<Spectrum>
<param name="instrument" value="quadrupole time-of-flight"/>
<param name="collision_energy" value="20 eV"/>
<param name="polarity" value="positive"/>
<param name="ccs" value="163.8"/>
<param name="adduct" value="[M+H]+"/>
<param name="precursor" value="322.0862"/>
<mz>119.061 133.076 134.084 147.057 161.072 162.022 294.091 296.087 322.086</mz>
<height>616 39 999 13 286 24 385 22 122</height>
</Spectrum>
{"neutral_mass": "321.0783", "precursor_ion": "C14H16N3O4S+", "fragments": "294.091 C13H16N3O3S+; 134.084 C8H10N2+; 119.061 C7H7N2+", "neutral_losses": "CO (carbon monoxide) to 294.091", "formula": "C14H15N3O4S", "smiles": "Cc1noc(C)c1S(=O)(=O)N1c2ccccc2NC(=O)C1C"}
